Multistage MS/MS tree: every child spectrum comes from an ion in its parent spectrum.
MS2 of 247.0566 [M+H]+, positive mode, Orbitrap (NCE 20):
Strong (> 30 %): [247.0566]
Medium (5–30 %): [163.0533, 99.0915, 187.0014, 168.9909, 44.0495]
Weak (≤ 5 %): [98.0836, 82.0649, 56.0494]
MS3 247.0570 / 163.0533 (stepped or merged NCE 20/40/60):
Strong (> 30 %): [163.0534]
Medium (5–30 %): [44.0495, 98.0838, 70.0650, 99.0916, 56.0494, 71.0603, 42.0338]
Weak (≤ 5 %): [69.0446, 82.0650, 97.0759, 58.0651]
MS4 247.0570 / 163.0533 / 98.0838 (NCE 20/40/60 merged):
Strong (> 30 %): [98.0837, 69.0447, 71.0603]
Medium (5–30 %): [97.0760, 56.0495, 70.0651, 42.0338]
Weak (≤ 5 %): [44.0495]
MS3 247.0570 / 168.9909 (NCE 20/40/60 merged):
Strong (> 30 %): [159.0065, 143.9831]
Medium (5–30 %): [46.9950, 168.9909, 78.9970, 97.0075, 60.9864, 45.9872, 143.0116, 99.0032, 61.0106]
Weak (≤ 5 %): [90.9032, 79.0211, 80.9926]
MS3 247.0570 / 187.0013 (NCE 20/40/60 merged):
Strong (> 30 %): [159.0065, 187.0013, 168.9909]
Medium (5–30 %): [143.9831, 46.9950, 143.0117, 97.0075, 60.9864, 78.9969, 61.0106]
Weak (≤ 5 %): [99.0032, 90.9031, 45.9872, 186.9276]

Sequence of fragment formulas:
C9H15N2O2S2+, minus C4H4S gives C5H11N2O2S+, minus HO2S gives C5H10N2+
What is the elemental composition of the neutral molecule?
C9H14N2O2S2
Proposed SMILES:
O=S(=O)(c1cccs1)N1CCCNCC1
Give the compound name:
1-(THIOPHENE-2-SULFONYL)-1,4-DIAZEPANE
